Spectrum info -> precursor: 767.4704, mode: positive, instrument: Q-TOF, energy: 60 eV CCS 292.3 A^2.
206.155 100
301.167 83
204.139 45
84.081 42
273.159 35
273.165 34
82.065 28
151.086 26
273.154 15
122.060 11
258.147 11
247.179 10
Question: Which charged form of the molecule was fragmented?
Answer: [2M+H]+
Question: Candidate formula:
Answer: C21H29N5O2
Question: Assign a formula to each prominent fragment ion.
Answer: 301.167 C16H21N4O2+, 206.155 C13H20NO+, 204.139 C13H18NO+, 122.060 C7H8NO+, 84.081 C5H10N+, 82.065 C5H8N+
Question: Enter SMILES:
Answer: COc1ccccc1CC1CCN(C(=O)c2cn(C3CCNCC3)nn2)CC1
